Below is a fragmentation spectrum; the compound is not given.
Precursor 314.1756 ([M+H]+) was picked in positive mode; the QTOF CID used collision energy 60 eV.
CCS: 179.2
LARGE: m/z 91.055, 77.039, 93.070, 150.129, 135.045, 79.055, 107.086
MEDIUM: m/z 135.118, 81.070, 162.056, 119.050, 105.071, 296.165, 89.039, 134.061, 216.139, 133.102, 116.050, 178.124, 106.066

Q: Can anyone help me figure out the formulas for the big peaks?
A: 150.129 C10H16N+; 135.118 C10H15+; 135.045 C8H7O2+; 107.086 C8H11+; 93.070 C7H9+; 91.055 C7H7+; 79.055 C6H7+; 77.039 C6H5+
Q: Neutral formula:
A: C19H23NO3
Q: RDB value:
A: 9
Q: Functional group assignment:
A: carboxylic acid, amide, benzene ring
Q: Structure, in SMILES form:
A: O=C(O)c1cccc(CC(=O)N2CC3CC4CC(C3)CC2C4)c1
